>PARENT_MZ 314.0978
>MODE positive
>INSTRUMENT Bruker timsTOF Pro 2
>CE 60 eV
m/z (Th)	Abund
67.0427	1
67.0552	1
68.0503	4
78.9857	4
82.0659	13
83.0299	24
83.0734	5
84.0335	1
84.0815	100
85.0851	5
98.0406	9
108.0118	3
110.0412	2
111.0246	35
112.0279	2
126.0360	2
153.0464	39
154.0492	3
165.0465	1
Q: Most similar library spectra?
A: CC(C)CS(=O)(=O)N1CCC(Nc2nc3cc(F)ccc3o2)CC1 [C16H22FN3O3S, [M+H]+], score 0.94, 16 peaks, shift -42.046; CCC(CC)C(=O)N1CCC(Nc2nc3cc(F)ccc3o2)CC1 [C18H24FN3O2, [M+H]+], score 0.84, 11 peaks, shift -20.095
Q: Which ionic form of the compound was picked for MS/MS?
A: [M+H]+
Q: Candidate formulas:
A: C14H20NO3PS (+1.2 ppm), C13H16FN3O3S (+2.8 ppm), C16H12F5N (+4.9 ppm), C8H17ClFN7OS (+5.6 ppm); 53 CHNOPSFCl formulas within 10 ppm
Q: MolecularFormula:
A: C13H16FN3O3S
Q: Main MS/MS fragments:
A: 153.0464 C7H6FN2O+, 108.0118 C2H6NO2S+, 84.0815 C5H10N+, 83.0734 C5H9N+, 82.0659 C5H8N+, 78.9857 CH3O2S+, 68.0503 C4H6N+
Q: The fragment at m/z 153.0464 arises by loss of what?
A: C6H11NO2S
Q: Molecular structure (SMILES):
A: CS(=O)(=O)N1CCC(Nc2nc3cc(F)ccc3o2)CC1
